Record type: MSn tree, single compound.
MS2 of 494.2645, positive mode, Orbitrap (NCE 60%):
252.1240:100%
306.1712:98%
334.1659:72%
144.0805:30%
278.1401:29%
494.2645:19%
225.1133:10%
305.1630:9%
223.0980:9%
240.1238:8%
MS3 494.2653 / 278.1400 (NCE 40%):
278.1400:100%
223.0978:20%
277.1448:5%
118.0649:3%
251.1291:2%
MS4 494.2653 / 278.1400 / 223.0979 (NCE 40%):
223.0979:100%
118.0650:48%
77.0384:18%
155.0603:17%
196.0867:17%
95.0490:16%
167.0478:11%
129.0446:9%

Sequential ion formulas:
C29H32N7O+, minus C13H16N2O gives C16H16N5+, minus C3H5N gives C13H11N4+
Adduct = [M+H]+
Formula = C29H31N7O
Smiles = Cc1nnc(N2CCC(C(=O)NCCc3c[nH]c4ccccc34)CC2)c2nn(-c3ccccc3)c(C)c12
Name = 1-{3,4-DIMETHYL-2-PHENYL-2H-PYRAZOLO[3,4-D]PYRIDAZIN-7-YL}-N-[2-(1H-INDOL-3-YL)ETHYL]PIPERIDINE-4-CARBOXAMIDE
